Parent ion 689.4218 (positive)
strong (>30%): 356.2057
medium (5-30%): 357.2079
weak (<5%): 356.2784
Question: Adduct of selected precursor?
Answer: [2M+Na]+
Question: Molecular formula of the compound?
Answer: C17H27N5O2
Question: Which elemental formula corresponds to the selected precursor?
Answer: C34H54N10NaO4+
Question: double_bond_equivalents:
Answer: 7
Question: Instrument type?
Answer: Bruker timsTOF Pro 2
Question: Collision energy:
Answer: 20 eV
Question: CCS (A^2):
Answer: 259.1
